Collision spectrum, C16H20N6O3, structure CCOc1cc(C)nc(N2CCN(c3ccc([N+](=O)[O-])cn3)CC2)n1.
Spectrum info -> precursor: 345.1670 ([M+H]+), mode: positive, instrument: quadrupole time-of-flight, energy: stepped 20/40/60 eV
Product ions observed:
[109.040,7] | [120.069,39] | [146.085,8] | [152.082,44] | [166.062,22] | [180.114,7] | [317.137,12] | [345.167,100]
